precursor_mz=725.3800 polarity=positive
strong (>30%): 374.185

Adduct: [2M+Na]+
Neutral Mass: 351.1947
Formula: C21H25N3O2
Precursor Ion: C42H50N6NaO4+
Rdbe: 11
Instrument: Bruker timsTOF Pro 2
Collision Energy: 60 eV
Ccs: 281.7
